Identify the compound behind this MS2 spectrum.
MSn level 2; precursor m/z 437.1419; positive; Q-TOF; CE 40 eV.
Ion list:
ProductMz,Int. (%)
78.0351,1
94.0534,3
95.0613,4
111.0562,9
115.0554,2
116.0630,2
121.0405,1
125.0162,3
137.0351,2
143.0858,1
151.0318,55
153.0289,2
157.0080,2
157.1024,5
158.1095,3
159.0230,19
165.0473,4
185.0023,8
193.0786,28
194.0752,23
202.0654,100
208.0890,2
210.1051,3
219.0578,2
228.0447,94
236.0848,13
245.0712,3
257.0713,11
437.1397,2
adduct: [M+H]+
neutral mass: 436.1336
fragments: 236.0848 C11H14N3OS+; 210.1051 C12H17ClN+; 193.0786 C12H14Cl+; 185.0023 C6H5N2O3S+; 157.1024 C12H13+; 151.0318 C7H7N2S+; 111.0562 C5H7N2O+; 95.0613 C5H7N2+
formula: C20H25ClN4O3S
smiles: CN(C)S(=O)(=O)c1ccc(NC(=O)N2CCC(c3cccc(Cl)c3)C2(C)C)nc1
name: 3-(3-chlorophenyl)-N-[5-(dimethylsulfamoyl)pyridin-2-yl]-2,2-dimethylpyrrolidine-1-carboxamide
